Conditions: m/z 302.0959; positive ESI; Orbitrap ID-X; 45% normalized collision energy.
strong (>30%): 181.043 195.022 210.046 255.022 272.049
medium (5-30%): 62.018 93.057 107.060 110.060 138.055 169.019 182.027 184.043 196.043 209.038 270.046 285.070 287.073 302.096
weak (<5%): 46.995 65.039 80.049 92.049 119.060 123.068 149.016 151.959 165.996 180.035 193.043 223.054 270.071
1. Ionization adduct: [M+H]+
2. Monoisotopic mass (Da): 301.0885
3. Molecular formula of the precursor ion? C15H16N3O2S+
4. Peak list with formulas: 287.073 C14H13N3O2S+; 272.049 C13H10N3O2S+; 270.046 C14H10N2O2S+; 255.022 C13H7N2O2S+; 210.046 C9H10N2O2S+; 209.038 C9H9N2O2S+; 195.022 C8H7N2O2S+; 181.043 C8H9N2OS+
5. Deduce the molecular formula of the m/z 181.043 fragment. C8H9N2OS+
6. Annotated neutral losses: CH3 (a methyl radical) to 287.073
7. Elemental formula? C15H15N3O2S
8. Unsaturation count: 10
9. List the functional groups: methoxy; aniline nitrogen; benzene ring; pyridine; thiazole
10. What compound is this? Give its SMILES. COc1ccc(OC)c2sc(NCc3ccccn3)nc12
